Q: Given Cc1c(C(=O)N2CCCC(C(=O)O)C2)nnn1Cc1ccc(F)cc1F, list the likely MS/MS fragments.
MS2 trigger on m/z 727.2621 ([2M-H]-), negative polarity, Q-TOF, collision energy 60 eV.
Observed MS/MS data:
W, <5%: m/z 180.063 140.052 109.040 93.014
M, 5-30%: m/z 299.132 177.106 128.072 113.021
S, >30%: m/z 363.128 319.138
